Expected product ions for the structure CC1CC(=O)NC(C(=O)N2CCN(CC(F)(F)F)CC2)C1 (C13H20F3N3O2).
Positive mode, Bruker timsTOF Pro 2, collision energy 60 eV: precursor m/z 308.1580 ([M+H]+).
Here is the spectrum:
69.033 ... 69% C4H5O+; 80.031 ... 2% C2H4F2N+;
84.068 ... 2% C4H8N2+; 106.046 ... 55% C4H6F2N+;
110.022 ... 7% C3H3F3N+; 112.038 ... 4% C3H5F3N+;
112.076 ... 31% C6H10NO+; 126.053 ... 100% C4H7F3N+;
138.054 ... 6% C5H7F3N+; 167.078 ... 9% C6H10F3N2+;
169.096 ... 50% C6H12F3N2+
